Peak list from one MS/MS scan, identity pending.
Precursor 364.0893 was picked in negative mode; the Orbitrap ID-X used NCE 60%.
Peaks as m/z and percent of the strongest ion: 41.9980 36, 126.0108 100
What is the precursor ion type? [M-H]-. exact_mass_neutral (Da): 365.0965. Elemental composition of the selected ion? C17H19ClN3O2S-. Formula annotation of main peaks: 41.9980 CNO-. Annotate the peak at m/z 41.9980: CNO-. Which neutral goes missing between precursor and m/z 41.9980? C16H19ClN2OS. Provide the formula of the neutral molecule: C17H20ClN3O2S. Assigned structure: O=C(NCC(c1cccs1)N1CCOCC1)Nc1cccc(Cl)c1.
